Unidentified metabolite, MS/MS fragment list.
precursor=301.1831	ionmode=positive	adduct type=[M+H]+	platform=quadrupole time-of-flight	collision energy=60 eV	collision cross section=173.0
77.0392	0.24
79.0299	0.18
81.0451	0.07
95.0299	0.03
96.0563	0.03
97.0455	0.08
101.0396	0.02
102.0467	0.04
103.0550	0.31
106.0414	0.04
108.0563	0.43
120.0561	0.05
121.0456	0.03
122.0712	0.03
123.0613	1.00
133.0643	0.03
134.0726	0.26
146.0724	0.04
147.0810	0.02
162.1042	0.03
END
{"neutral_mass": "300.1750", "precursor_ion": "C17H22FN4+", "fragments": "134.0726 C7H8N3+; 123.0613 C8H8F+; 108.0563 C5H6N3+; 103.0550 C8H7+; 97.0455 C6H6F+; 81.0451 C4H5N2+; 79.0299 C4H3N2+; 77.0392 C6H5+", "diagnostic_ions": "77.0392 = phenyl", "formula": "C17H21FN4", "rdbe": "9", "groups": "secondary amine; aniline nitrogen; benzene ring; piperidine; pyrimidine; aryl fluoride", "smiles": "Cc1cc(CNC2CCN(c3ncccn3)CC2)ccc1F"}
